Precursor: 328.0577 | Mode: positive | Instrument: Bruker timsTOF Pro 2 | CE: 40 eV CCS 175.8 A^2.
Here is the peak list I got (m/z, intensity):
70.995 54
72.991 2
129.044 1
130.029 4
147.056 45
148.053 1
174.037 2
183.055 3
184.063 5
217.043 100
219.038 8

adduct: [M+H]+
formula: C16H13N3OS2
smiles: O=C(N)c1ccc(-c2nc(CSc3ccccn3)cs2)cc1
name: 4-{4-[(pyridin-2-ylsulfanyl)methyl]-1,3-thiazol-2-yl}benzamide
